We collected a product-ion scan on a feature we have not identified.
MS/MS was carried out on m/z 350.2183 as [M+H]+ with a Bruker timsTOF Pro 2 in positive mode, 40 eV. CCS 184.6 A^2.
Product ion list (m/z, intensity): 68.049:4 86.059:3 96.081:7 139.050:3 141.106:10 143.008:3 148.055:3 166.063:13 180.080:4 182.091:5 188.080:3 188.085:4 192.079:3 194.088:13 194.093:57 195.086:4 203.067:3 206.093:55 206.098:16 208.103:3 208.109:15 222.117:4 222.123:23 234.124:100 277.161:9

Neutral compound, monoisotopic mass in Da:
349.2114
Formula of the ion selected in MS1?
C17H28N5O3+
Which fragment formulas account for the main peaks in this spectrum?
208.109 C10H14N3O2+; 206.093 C10H12N3O2+; 166.063 C7H8N3O2+
Label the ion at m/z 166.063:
C7H8N3O2+
Name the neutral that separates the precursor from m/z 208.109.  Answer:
C7H14N2O
Molecular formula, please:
C17H27N5O3
Rings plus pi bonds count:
7
Can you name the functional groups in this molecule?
ester, amide, tertiary amine, aniline nitrogen, pyrimidine
Which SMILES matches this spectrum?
CCOC(=O)c1cnc(N2CCCN(CC(=O)N(C)C)CC2)nc1C
